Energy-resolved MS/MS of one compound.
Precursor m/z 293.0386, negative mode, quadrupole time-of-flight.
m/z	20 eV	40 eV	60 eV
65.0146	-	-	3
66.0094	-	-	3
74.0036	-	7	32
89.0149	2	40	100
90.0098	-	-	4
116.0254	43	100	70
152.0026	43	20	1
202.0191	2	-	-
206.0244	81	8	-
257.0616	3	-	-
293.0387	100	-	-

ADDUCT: [M-H]-
FORMULA: C11H11ClN6S
SMILES: CCc1nsc(NCc2nnc3ccc(Cl)cn23)n1
